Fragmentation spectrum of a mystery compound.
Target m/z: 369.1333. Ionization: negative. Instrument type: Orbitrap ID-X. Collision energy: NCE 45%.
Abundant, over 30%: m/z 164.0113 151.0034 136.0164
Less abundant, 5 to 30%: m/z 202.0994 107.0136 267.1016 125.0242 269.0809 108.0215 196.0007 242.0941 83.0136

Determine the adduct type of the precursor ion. [M-H]-. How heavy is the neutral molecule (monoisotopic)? 370.1416. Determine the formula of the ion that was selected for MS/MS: C21H21O6-. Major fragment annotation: 269.0809 C16H13O4-, 267.1016 C17H15O3-, 202.0994 C13H14O2-, 164.0113 C8H4O4-, 151.0034 C7H3O4-, 136.0164 C7H4O3-, 125.0242 C6H5O3-, 107.0136 C6H3O2-. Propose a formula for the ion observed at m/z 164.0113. C8H4O4-. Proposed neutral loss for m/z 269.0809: C5H8O2. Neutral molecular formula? C21H22O6. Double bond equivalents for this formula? 11. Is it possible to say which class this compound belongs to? Flavonoids / Flavans. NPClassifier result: Shikimates and Phenylpropanoids > Isoflavonoids > Isoflavanones. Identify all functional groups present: ketone; phenol; methoxy; benzene ring; prenyl. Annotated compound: 5'-Prenylhomoeriodictyol. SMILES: COc1cc(C2CC(=O)c3c(O)cc(O)cc3O2)cc(CC=C(C)C)c1O. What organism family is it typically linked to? Fabaceae.
